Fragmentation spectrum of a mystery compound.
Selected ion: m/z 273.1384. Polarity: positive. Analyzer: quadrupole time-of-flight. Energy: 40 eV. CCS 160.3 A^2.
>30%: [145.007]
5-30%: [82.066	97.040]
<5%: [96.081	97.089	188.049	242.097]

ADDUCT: [M+H]+
FORMULA: C11H20N4O2S
SMILES: CNCC1CCCN(S(=O)(=O)c2cnn(C)c2)C1
